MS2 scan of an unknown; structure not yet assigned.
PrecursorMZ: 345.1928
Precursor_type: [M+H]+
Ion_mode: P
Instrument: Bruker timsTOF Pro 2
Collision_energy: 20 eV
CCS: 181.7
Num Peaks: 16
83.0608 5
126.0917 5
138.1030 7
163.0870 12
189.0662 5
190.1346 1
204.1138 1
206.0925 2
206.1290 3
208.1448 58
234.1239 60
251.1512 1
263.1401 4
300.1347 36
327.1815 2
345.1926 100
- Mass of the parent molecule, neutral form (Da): 344.1848
- Elemental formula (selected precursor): C18H25N4O3+
- Fragment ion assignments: 300.1347 C16H18N3O3+; 234.1239 C12H16N3O2+; 208.1448 C11H18N3O+; 189.0662 C10H9N2O2+; 163.0870 C9H11N2O+; 138.1030 C7H12N3+; 126.0917 C7H12NO+; 83.0608 C4H7N2+
- State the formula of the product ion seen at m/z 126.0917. C7H12NO+
- Observed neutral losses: C2H7N (dimethylamine or ethylamine) to 300.1347
- Based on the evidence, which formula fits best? C18H24N4O3
- Index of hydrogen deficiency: 9
- Which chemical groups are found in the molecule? amide, lactam, furan, imidazole
- Compound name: (2S,3S)-1-ethyl-N-[2-(furan-2-yl)ethyl]-2-(1-methyl-1H-imidazol-2-yl)-6-oxopiperidine-3-carboxamide
- Can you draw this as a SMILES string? CCN1C(=O)CCC(C(=O)NCCc2ccco2)C1c1nccn1C
